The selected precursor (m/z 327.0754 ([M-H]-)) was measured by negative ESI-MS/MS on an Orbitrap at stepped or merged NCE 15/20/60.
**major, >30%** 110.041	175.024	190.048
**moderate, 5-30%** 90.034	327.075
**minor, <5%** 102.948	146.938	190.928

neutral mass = 328.0835
precursor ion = C15H11F4N2O2-
fragments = 190.048 C8H7F3NO-, 110.041 C6H5FN-, 90.034 C6H4N-
formula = C15H12F4N2O2
rdbe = 9
groups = methoxy; urea; benzene ring; trifluoromethyl; aryl fluoride
smiles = c1ccc(F)c(NC(=O)Nc2cc(C(F)(F)F)ccc2OC)c1
